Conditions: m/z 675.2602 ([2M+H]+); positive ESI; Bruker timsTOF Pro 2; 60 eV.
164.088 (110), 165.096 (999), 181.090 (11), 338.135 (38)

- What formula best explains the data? C16H20FN3O2S
- DBE: 8
